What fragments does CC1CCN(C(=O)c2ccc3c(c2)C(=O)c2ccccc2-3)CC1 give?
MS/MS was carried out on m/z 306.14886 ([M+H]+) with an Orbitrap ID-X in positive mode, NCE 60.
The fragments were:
S [over 30%]: 151.05402 [C12H7+] 207.04434 [C14H7O2+]. M [5 to 30%]: 55.05412 [C4H7+] 83.08536 [C6H11+] 169.06474 [C12H9O+] 179.04907 [C13H7O+] 197.05951 [C13H9O2+]. W [up to 5%]: 84.08056 [C5H10N+] 127.05396 145.06444 [C10H9O+] 155.04843 [C11H7O+].
